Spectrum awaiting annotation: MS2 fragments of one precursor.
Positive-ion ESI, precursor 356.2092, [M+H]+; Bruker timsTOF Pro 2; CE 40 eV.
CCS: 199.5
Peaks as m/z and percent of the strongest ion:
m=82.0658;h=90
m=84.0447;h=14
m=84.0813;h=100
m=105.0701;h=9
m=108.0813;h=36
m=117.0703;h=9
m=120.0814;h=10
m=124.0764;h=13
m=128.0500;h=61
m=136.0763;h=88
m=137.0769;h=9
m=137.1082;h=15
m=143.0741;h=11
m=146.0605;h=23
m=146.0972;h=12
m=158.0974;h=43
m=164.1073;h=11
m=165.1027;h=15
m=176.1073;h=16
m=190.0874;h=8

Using [M+H]+, the arithmetic 356.2092 - 1.0073 gives 355.2019 Da for M.
Against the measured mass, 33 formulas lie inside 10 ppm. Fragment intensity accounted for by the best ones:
C16H26FN5O3 -0.1 ppm, 90%
C19H25N5O2 +3.1 ppm, 98%
C14H23F2N9 -7.1 ppm, 94%
C17H24F3N5 +10.0 ppm, 94%
Under C19H25N5O2, m/z 190.0874 reads as C11H12NO2+; under C14H23F2N9 it has no valid formula.
In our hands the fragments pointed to C19H25N5O2: +3.1 ppm, RDBE 10.
Taking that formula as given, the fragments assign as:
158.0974 C11H12N+, loss of C8H14N4O2
136.0763 C8H10NO+, loss of C11H16N4O
128.0500 C9H6N+, loss of C10H20N4O2
84.0813 C5H10N+, loss of C14H16N4O2; tetrahydropyridinium (piperidine type)
82.0658 C5H8N+, loss of C14H18N4O2
Each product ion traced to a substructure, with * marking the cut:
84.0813 *C1CCNCC1
82.0658 *C1CCNCC1
Structure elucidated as Cc1c(C(=O)N2CCOC(c3ccccc3)C2)nnn1C1CCNCC1; its formula is C19H25N5O2.
